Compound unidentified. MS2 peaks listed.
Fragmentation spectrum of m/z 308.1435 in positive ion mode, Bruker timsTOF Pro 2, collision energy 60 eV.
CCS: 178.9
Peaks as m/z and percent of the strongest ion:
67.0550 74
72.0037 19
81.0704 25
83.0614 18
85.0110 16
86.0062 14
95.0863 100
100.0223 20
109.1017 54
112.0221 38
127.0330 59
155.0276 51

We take [M+H]+, so the intact neutral weighs 308.1435 - 1.0073 = 307.1362 Da.
Exam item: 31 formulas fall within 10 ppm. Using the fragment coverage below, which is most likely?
C8H21N9S2 +0.3 ppm, 100%
C12H22FN3O3S -1.2 ppm, 100%
C15H21N3O2S +2.5 ppm, 100%
C10H22ClN7S +5.3 ppm, 100%
C10H19F2N7S -9.3 ppm, 100%
Both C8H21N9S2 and C15H21N3O2S rationalize the MS/MS pattern to the same extent, and the correct formula is C15H21N3O2S (+2.5 ppm, RDBE 7).
Interpretation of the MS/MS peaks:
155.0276 C6H7N2OS+, loss of C9H15NO
127.0330 C5H7N2S+, loss of C10H15NO2
109.1017 C8H13+, loss of C7H9N3O2S
95.0863 C7H11+, loss of C8H11N3O2S
67.0550 C5H7+, loss of C10H15N3O2S
Substructures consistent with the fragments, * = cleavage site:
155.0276 *Cc1nc(C)c(C(N)=O)s1
127.0330 *NCc1nc(C)c(*)s1
109.1017 *CC1CC2CCC1C2
95.0863 *C1CC2CCC1C2
Output: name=2-[(2-{bicyclo[2.2.1]heptan-2-yl}acetamido)methyl]-4-methyl-1,3-thiazole-5-carboxamide; formula=C15H21N3O2S; smiles=Cc1nc(CNC(=O)CC2CC3CCC2C3)sc1C(N)=O
